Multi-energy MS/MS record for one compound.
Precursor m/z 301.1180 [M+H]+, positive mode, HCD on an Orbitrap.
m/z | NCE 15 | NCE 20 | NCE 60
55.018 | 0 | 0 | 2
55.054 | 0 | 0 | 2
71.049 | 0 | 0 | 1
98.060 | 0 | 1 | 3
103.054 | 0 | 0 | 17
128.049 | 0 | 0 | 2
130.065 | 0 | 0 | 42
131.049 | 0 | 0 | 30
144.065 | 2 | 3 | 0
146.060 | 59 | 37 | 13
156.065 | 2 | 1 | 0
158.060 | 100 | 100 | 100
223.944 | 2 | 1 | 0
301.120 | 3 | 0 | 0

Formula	C16H16N2O4
Name	rac-(1R,2R)-2-{[(1-oxo-1,2-dihydroisoquinolin-4-yl)methyl]carbamoyl}cyclobutane-1-carboxylic acid
Smiles	O=C(NCc1c[nH]c(=O)c2ccccc12)C1CCC1C(=O)O
